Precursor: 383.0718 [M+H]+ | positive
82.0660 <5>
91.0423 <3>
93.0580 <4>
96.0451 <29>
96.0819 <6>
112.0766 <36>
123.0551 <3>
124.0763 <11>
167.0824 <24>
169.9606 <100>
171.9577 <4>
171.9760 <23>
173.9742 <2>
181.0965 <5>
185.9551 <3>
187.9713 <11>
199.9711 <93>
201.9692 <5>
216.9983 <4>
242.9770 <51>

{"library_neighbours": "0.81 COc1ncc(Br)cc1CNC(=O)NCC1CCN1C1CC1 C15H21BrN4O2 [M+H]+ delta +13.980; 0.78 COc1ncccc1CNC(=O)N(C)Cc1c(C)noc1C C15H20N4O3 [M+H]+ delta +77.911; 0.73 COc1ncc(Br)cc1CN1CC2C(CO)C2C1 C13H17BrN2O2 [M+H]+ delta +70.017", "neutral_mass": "382.0641", "formula": "C15H19BrN4O3", "smiles": "CCc1noc(C)c1CNC(=O)NCc1cc(Br)cnc1OC", "instrument": "Bruker timsTOF Pro 2", "collision_energy": "40 eV", "ccs": "173.3"}
